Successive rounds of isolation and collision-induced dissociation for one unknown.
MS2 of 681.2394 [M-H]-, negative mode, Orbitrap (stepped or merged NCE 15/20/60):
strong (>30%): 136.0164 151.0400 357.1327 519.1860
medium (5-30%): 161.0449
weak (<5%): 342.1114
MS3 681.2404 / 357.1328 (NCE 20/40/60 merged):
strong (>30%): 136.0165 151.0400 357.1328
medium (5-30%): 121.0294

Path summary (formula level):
C32H41O16-, minus C12H20O10 gives C20H21O6-
What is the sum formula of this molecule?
C32H42O16
Classify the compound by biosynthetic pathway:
Shikimates and Phenylpropanoids / Lignans
Q: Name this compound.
Pinoresinol diglucoside
Proposed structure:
COc1cc(C2OCC3C(c4ccc(OC5OC(CO)C(O)C(O)C5O)c(OC)c4)OCC23)ccc1OC1OC(CO)C(O)C(O)C1O
